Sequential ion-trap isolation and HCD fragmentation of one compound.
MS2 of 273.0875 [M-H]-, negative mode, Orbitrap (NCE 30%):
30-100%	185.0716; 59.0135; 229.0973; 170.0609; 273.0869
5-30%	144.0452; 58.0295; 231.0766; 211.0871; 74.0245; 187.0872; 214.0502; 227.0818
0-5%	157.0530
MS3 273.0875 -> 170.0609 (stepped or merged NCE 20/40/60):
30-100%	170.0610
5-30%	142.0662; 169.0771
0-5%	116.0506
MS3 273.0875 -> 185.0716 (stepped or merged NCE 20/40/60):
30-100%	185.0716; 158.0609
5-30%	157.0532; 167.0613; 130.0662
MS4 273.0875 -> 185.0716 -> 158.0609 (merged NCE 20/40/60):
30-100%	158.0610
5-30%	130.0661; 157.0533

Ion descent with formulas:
C14H13N2O4- -(C3H5NO3)-> C11H8NO-
C14H13N2O4- -(C3H4O3)-> C11H9N2O- -(CHN)-> C10H8NO-
Formula: C14H14N2O4
Class: Amino acids, peptides, and analogues
Smiles: CC(=O)NC(Cc1c[nH]c2ccccc(=O)c12)C(=O)O
